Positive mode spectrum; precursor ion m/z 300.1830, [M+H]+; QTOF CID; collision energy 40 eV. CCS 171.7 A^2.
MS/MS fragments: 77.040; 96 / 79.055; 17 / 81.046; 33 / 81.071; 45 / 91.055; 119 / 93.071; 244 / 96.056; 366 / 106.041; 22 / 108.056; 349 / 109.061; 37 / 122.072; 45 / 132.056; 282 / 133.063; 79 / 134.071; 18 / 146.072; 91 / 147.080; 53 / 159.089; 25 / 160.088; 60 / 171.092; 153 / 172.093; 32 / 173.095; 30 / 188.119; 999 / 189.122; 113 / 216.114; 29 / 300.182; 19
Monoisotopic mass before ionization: 299.1746
Best-matching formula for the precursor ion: C16H22N5O+
Assigned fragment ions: 188.119 C11H14N3+; 132.056 C7H6N3+; 108.056 C5H6N3+; 96.056 C4H6N3+; 93.071 C7H9+
m/z 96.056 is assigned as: C4H6N3+
Loss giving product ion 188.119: C5H8N2O
Neutral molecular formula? C16H21N5O
How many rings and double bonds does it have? 9
Functional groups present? pyrrolidine
What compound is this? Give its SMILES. CC(C)c1noc(C23CCCC2CN(c2cccnn2)C3)n1
Name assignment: rac-3-[(3aR,6aR)-3a-[3-(propan-2-yl)-1,2,4-oxadiazol-5-yl]-octahydrocyclopenta[c]pyrrol-2-yl]pyridazine
